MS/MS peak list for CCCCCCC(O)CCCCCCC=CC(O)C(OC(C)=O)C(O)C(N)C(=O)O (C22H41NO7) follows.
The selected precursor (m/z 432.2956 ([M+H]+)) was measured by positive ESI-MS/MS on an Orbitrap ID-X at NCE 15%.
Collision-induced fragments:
146.0448 / 100%
257.2265 / 12%
301.2168 / 22%
318.2432 / 13%
319.2273 / 38%
332.2585 / 9%
334.2746 / 7%
336.2537 / 24%
350.2692 / 10%
360.2537 / 23%
378.2644 / 52%
396.2751 / 79%
